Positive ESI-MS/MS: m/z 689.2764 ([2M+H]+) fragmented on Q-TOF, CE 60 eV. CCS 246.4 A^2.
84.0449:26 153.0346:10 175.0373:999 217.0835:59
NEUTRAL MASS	344.1348
FORMULA	C16H19F3N2O3
FRAGMENTS	217.0835 C11H12F3O+
SMILES	CC(C)Oc1ccc(CNC(=O)C2CCC(=O)N2)c(C(F)(F)F)c1
